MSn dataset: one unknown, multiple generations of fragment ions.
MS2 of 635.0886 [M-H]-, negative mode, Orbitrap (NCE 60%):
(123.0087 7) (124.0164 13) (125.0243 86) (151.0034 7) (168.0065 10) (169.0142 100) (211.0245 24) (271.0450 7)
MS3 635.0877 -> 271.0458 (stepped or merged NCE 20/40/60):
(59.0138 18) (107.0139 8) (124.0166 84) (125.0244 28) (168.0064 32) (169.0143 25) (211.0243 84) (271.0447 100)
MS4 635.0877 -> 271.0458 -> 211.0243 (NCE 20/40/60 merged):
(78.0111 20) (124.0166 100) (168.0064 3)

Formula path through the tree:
C27H23O18- -(C16H12O10)-> C11H11O8- -(C2H4O2)-> C9H7O6-
1. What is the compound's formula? C27H24O18
2. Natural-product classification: Shikimates and Phenylpropanoids; Phenolic acids (C6-C1)
3. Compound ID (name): 1,3,6-Tris-o-(3,4,5-trihydroxybenzoyl)hexopyranose
4. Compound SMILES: c1c(C(=O)OC2C(O)C(COC(=O)c3cc(O)c(O)c(O)c3)OC(OC(=O)c3cc(O)c(O)c(O)c3)C2O)cc(O)c(O)c1O
